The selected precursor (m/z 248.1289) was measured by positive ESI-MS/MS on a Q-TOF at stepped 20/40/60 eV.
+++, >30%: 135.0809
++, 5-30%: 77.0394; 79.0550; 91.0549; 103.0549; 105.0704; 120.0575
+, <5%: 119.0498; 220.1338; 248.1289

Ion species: [M+H-NH3]+
Proposed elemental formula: C14H20N2O3
Structural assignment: CCN(CC(N)=O)C(=O)C(C)c1ccc(OC)cc1
Common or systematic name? N-(carbamoylmethyl)-N-ethyl-2-(4-methoxyphenyl)propanamide
